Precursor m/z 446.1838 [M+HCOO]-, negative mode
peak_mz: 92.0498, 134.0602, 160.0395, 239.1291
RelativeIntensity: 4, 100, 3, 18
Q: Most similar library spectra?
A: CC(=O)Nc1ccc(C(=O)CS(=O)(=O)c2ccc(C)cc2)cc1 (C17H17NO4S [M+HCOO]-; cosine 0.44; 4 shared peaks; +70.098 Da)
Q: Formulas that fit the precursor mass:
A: C23H23N5O2 (+1.1 ppm), C13H32N5O5PS (-1.4 ppm), C12H26ClF2N9O2 (-2.5 ppm); 42 CHNOPSFCl formulas within 5 ppm
Q: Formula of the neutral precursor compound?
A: C23H23N5O2
Q: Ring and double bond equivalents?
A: 15
Q: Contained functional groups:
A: ketone, urea, benzene ring, pyrrolidine
Q: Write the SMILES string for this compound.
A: CC(=O)c1cccc(NC(=O)Nc2cccc(-c3ccc(N4CCCC4)nn3)c2)c1
Q: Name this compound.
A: 3-(3-ACETYLPHENYL)-1-{3-[6-(PYRROLIDIN-1-YL)PYRIDAZIN-3-YL]PHENYL}UREA
Q: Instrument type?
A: Orbitrap ID-X
Q: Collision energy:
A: NCE 60
